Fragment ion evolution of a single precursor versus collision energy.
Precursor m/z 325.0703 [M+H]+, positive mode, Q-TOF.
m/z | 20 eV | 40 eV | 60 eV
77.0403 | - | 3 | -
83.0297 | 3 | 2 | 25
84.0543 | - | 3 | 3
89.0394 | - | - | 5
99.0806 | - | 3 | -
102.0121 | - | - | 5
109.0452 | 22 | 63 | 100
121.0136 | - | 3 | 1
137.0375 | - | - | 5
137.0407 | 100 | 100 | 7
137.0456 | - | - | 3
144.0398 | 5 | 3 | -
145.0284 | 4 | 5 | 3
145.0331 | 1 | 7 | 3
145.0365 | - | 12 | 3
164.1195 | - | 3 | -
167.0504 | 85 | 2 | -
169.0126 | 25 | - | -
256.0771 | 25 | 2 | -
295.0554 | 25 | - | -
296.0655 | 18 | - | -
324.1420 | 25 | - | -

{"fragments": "296.0655 C15H14F2O2S+; 295.0554 C15H13F2O2S+; 167.0504 C9H8FO2+; 109.0452 C7H6F+", "formula": "C16H14F2O3S", "smiles": "O=S(Cc1ccccc1F)Cc1cc(F)cc2c1OCOC2"}
